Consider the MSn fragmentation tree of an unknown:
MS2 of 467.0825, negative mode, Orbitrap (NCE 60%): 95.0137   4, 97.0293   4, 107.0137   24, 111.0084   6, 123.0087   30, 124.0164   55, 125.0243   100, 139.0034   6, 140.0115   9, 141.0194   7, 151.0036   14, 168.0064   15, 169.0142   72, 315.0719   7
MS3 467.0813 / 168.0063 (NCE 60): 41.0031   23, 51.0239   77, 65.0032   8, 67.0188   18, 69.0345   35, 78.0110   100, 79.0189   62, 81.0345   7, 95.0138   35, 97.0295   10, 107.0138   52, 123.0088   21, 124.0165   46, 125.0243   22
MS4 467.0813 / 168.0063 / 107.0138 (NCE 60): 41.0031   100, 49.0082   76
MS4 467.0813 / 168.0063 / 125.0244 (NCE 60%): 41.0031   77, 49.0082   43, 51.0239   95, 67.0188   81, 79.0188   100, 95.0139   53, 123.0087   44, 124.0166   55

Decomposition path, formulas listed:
C20H19O13-, minus C13H15O8 gives C7H4O5-, minus CHO3 gives C6H3O2-
Adduct	[M-H]-
Formula	C20H20O13
Np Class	Shikimates and Phenylpropanoids / Phenolic acids (C6-C1)
Name	Ginnalin a
Smiles	O=C(OCC1OCC(OC(=O)c2cc(O)c(O)c(O)c2)C(O)C1O)c1cc(O)c(O)c(O)c1
